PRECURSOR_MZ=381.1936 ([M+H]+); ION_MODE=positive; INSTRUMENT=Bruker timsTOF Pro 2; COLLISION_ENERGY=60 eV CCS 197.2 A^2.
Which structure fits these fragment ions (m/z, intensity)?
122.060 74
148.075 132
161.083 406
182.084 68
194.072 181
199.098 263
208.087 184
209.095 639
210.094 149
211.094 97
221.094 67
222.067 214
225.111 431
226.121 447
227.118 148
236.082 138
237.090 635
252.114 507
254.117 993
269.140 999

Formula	C21H24N4O3
Smiles	COc1ccc(-n2c(C)c(C)c3c(NC(=O)C4CCOCC4)ncnc32)cc1
